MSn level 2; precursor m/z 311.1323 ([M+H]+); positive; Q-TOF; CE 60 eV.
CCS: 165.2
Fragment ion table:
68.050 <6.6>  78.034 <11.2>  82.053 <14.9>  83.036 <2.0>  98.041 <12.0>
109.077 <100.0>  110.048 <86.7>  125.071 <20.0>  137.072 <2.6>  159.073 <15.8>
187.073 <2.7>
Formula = C14H16F2N4O2
Smiles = COc1cccnc1NC(=O)Cc1c(C)nn(C(F)F)c1C
